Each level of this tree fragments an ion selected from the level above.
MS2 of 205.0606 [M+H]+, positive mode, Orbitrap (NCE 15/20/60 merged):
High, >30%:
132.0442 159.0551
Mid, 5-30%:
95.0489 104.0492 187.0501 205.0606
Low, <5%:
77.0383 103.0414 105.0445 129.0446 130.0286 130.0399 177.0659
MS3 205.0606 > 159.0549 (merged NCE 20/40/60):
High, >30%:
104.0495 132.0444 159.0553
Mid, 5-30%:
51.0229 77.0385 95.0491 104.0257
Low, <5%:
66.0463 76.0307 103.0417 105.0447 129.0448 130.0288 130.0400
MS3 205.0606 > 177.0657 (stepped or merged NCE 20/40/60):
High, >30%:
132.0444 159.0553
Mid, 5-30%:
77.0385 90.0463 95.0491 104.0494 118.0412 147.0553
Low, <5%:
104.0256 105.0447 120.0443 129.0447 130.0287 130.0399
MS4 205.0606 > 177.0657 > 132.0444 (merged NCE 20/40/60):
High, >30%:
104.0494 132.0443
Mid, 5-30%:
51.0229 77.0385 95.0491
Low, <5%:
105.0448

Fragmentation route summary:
C10H9N2O3+ -(CH2O2)-> C9H7N2O+
C10H9N2O3+ -(CO)-> C9H9N2O2+ -(CH3NO)-> C8H6NO+
1. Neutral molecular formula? C10H8N2O3
2. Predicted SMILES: O=C(O)Cn1ncc2ccccc2c1=O
